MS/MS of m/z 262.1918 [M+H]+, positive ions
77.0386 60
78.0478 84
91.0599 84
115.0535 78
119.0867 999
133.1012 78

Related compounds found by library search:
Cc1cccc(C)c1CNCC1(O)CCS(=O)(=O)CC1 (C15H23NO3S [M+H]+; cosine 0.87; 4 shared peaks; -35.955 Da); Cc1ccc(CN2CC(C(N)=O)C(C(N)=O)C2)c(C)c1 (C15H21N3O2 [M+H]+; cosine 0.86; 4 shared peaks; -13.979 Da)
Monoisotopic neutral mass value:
261.1841
Q: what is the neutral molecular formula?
C15H23N3O
Do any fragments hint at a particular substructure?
77.0386 = phenyl
Report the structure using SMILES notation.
Cc1ccc(CN2CCCN(C(N)=O)CC2)c(C)c1
Instrument:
Bruker timsTOF Pro 2
Energy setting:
40 eV
CCS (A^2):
160.2
